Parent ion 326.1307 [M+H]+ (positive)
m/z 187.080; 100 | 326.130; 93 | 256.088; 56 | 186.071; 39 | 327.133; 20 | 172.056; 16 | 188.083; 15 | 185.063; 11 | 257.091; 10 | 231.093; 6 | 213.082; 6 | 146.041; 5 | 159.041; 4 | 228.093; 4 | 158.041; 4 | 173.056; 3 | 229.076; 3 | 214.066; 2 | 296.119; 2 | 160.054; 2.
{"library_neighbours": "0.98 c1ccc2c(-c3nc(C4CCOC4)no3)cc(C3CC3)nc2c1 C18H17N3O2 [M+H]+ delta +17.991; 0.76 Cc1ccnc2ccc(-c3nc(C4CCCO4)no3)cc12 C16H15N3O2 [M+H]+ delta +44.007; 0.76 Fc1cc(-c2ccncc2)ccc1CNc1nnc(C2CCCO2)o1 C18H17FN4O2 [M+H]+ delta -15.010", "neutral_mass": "325.1227", "formula": "C18H16FN3O2", "smiles": "n1c(C2CCOC2)noc1-c1cc(C2CC2)nc2ccc(F)cc12", "instrument": "Bruker timsTOF Pro 2", "collision_energy": "20/40/60 eV combined", "ccs": "180.7"}
